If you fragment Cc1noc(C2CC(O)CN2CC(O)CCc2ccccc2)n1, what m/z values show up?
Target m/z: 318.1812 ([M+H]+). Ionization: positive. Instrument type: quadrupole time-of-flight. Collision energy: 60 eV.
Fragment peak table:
68.0496 | 0.22 "C4H6N+" / 77.0387 | 0.04 "C6H5+" / 79.0544 | 0.03 "C6H7+" / 80.0497 | 0.10 "C5H6N+" / 86.0602 | 0.10 "C4H8NO+" / 91.0543 | 1.00 "C7H7+" / 100.0753 | 0.02 "C5H10NO+" / 103.0544 | 0.04 "C8H7+" / 105.0701 | 0.11 "C8H9+" / 106.0669 | 0.06 "C7H8N+" / 107.0743 | 0.02 "C7H9N+" / 115.0546 | 0.04 "C9H7+" / 116.0626 | 0.09 "C9H8+" / 129.0701 | 0.07 "C10H9+" / 131.0861 | 0.19 "C10H11+"
CCS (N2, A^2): 175.2
